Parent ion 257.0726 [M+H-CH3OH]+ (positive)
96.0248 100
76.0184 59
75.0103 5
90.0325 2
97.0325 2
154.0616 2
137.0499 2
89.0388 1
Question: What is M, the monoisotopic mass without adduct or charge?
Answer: 288.0910
Question: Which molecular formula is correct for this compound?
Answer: C15H13FN2O3
Question: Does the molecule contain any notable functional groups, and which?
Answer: ester, amide, methoxy, benzene ring, pyridine, aryl fluoride
Question: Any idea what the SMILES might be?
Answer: COC(=O)c1ccccc1N(C)C(=O)c1cncc(F)c1
Question: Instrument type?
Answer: Bruker timsTOF Pro 2
Question: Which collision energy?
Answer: 60 eV
Question: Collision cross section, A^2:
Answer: 151.2
